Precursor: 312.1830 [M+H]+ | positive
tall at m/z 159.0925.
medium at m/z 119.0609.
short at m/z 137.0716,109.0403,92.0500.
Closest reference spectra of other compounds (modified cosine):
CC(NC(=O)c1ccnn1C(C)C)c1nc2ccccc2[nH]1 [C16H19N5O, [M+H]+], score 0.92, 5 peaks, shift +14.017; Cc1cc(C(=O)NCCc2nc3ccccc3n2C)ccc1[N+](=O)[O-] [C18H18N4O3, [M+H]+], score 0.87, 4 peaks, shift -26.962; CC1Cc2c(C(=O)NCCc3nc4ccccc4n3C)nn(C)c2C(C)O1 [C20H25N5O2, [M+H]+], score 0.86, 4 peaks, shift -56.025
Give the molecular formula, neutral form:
C17H21N5O
Top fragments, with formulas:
159.0925 C10H11N2+; 137.0716 C7H9N2O+; 119.0609 C7H7N2+
Can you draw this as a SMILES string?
CCn1nc(C)cc1C(=O)NC(C)(C)c1nc2ccccc2[nH]1
Instrument:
Bruker timsTOF Pro 2
Energy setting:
40 eV
Collision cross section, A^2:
181.4
